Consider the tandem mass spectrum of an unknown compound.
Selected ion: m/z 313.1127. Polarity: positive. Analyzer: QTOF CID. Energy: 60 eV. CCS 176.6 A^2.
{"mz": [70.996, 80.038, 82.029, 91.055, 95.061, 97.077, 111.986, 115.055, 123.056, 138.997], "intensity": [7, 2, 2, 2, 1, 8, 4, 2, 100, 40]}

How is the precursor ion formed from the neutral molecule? [M+H]+. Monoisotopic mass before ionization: 312.1045. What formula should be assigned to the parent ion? C16H17N4OS+. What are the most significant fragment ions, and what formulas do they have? 138.997 C5H3N2OS+, 123.056 C6H7N2O+, 111.986 C4H2NOS+, 97.077 C5H9N2+. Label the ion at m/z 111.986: C4H2NOS+. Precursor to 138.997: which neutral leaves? C11H14N2. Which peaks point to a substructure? 91.055 = benzyl/tropylium. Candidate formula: C16H16N4OS. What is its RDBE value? 11. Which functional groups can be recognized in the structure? amide; benzene ring; pyrazole; thiazole. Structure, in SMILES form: Cc1cc(C(=O)Nc2nc(Cc3ccccc3)cs2)n(C)n1.
